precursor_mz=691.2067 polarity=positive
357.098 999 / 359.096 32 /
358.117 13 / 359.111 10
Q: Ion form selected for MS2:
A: [2M+Na]+
Q: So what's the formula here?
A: C17H19ClN2O3
Q: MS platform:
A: Bruker timsTOF Pro 2
Q: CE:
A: 60 eV
Q: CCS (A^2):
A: 265.5
